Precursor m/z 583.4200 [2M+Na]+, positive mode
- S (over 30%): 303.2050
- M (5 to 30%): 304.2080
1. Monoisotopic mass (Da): 280.2151
2. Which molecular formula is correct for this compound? C16H28N2O2
3. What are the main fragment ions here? 303.2050 C16H28N2NaO2+
4. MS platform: Bruker timsTOF Pro 2
5. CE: 20/40/60 eV combined
6. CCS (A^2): 238.0
